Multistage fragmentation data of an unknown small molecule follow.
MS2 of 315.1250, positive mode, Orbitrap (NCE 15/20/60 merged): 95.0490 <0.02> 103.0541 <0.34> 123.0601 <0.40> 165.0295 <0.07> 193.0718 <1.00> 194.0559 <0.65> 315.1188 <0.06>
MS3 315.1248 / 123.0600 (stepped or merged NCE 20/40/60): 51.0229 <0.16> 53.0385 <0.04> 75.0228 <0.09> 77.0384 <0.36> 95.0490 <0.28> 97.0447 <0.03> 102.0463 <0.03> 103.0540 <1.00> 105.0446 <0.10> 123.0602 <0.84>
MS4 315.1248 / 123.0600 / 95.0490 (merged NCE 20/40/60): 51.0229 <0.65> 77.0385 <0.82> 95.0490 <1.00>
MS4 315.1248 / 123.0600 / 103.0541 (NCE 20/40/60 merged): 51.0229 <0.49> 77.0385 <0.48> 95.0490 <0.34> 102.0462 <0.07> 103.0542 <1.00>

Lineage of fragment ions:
C16H16FN4O2+, minus C8H8N4O2 gives C8H8F+, minus FH gives C8H7+
1. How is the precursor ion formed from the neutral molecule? [M+H]+
2. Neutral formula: C16H15FN4O2
3. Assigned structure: c1(C(C)NC(=O)c2cn3nc(OC)ccc3n2)ccc(F)cc1
